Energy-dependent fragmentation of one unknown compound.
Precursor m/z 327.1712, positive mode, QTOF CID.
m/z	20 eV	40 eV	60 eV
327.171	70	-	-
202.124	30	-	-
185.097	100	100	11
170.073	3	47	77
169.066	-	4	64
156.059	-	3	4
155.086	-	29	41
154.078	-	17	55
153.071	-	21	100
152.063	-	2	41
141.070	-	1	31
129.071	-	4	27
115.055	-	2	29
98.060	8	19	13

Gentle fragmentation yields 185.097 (C13H13O+) as the main ion, while stronger fragmentation makes 153.071 (C12H9+) the main ion.
In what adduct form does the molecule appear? [M+H]+
Fragmentation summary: 202.124 C13H16NO+; 185.097 C13H13O+; 170.073 C12H10O+; 169.066 C12H9O+; 155.086 C12H11+; 154.078 C12H10+; 153.071 C12H9+; 152.063 C12H8+
State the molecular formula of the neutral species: C19H22N2O3
Annotated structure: COc1ccc2ccccc2c1CCNC(=O)C1CCCC(=O)N1
